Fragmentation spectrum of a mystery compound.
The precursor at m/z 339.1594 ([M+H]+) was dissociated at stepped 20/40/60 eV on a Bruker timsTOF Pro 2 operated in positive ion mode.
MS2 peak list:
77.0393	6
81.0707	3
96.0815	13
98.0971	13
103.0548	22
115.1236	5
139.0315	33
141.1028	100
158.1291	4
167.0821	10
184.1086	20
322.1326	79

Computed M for [M+H]+: 339.1594 - 1.0073 = 338.1521
Accurate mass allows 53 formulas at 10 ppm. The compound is C16H23ClN4O2 (+3.5 ppm, 7 rings plus double bonds).
MS2 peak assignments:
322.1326 C16H21ClN3O2+, loss of ammonia (H3N)
184.1086 C8H14N3O2+, loss of C8H10ClN
141.1028 C7H13N2O+, loss of C9H11ClN2O
139.0315 C8H8Cl+, loss of C8H16N4O2
103.0548 C8H7+, loss of C8H17ClN4O2
Assigned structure CC(NC(=O)N1CCCC(CNC(N)=O)C1)c1cccc(Cl)c1; molecular formula C16H23ClN4O2.
